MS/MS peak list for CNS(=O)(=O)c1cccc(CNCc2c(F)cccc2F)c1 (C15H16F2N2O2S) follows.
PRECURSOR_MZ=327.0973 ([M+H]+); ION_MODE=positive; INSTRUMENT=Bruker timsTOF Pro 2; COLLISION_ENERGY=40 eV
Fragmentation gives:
127.036 (100, C7H5F2+), 91.055 (70), 155.017 (15, C7H7O2S+), 184.043 (4, C8H10NO2S+), 101.021 (2), 142.047 (2, C7H6F2N+)
